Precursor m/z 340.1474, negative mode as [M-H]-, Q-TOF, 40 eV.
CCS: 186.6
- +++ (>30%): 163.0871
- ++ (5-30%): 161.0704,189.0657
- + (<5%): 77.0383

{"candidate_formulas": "C13H26Cl2FN5 (-0.7 ppm), C19H20FN3O2 (+2.1 ppm), C19H23N3OS (-4.4 ppm); 47 CHNOPSFCl formulas within 10 ppm", "formula": "C19H20FN3O2", "fragments": "189.0657 C10H9N2O2-, 163.0871 C9H11N2O-, 161.0704 C9H9N2O-", "smiles": "c1ccccc1CNC(=O)CNC(=O)NC1CC1c1cccc(F)c1"}
